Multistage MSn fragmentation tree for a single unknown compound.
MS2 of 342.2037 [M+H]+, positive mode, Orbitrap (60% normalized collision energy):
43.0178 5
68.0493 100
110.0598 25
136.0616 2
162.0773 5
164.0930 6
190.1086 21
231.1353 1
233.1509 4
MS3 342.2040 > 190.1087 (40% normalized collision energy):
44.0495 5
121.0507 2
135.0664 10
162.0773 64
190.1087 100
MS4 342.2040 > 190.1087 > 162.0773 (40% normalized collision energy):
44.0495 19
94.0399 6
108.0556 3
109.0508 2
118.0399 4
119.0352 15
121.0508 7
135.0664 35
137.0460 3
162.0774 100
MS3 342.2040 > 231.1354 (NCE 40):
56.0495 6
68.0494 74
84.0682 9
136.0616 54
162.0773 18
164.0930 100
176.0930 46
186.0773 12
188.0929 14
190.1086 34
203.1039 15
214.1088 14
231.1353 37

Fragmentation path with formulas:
C17H24N7O+ -(C8H12N2O)-> C9H12N5+ -(C2H4)-> C7H8N5+
C17H24N7O+ -(C6H9NO)-> C11H15N6+
Which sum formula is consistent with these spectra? C17H23N7O. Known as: 6-{4-[(3,5-dimethyl-1,2-oxazol-4-yl)methyl]piperazin-1-yl}-9-ethyl-9H-purine. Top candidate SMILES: CCn1cnc2c(N3CCN(Cc4c(C)noc4C)CC3)ncnc21.
